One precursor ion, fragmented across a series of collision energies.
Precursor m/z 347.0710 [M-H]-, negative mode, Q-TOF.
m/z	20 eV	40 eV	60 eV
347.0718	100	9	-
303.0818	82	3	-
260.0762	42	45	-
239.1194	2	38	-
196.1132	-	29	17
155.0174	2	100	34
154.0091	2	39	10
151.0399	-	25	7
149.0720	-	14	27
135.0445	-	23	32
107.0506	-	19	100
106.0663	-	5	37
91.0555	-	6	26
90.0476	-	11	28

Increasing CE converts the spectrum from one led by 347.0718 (C16H15N2O5S-) to one led by 107.0506 (C7H7O-).
formula	C16H16N2O5S
smiles	Cc1cc(C(N)=O)ccc1NS(=O)(=O)c1ccc(C(=O)O)c(C)c1
